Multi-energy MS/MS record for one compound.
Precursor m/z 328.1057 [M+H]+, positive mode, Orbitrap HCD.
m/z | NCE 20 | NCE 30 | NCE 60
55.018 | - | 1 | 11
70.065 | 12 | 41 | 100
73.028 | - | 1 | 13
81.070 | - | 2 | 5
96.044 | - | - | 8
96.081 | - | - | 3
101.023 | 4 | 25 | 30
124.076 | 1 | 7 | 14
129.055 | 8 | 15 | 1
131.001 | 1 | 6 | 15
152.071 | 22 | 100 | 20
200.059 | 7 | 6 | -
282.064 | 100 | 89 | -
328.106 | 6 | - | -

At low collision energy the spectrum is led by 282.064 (C12H13ClN3O3+); at high energy, 70.065 (C4H8N+) takes over.
Neutral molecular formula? C14H18ClN3O4. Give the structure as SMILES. CCOC(=O)CCC(=O)N1CCC(Oc2ncc(Cl)cn2)C1.
